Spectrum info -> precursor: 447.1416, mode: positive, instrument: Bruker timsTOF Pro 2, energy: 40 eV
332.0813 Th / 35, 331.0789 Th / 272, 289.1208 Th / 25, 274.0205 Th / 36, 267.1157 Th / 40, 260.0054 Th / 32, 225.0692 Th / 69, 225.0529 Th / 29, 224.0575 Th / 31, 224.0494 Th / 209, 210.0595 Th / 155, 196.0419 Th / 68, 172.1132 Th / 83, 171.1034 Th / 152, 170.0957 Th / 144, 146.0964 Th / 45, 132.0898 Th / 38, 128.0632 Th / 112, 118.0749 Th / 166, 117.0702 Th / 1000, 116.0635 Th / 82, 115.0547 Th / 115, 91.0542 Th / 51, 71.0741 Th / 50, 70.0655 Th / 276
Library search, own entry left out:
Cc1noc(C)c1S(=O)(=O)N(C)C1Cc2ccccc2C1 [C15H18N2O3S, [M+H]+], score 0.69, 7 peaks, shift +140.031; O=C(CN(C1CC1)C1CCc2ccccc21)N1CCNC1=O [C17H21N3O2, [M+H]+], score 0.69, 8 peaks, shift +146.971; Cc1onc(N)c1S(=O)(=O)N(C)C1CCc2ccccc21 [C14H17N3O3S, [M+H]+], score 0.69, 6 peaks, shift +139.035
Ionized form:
[M+H]+
Exact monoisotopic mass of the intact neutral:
446.1334
Proposed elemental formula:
C22H26N2O4S2
Q: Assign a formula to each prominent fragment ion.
210.0595 C10H12NO2S+, 170.0957 C12H12N+, 117.0702 C9H9+, 115.0547 C9H7+, 70.0655 C4H8N+
Are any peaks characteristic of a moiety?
91.0542 = benzyl/tropylium; 70.0655 = pyrrolinium (proline/pyrrolidine immonium)
Anyone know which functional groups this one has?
sulfonamide, benzene ring, pyrrolidine
Proposed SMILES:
c1cccc2c1CCC2N(CC=C)S(=O)(=O)c1ccc(S(=O)(=O)N2CCCC2)cc1
